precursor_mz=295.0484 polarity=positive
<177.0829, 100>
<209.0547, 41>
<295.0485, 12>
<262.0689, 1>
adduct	[M+H]+
candidate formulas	C12H11FN4S2 (+0.7 ppm), C7H14F3N2O3PS (-1.2 ppm), C8H14ClF3N2O2S (-1.8 ppm), C11H7FN4O5 (+3.7 ppm), C8H17ClF2N2OS2 (-9.4 ppm); 68 CHNOPSFCl formulas within 10 ppm
formula	C12H11FN4S2
precursor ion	C12H12FN4S2+
smiles	CCn1c(CSc2nncs2)nc2cc(F)ccc21
instrument	Bruker timsTOF Pro 2
collision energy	20 eV
ccs	161.6
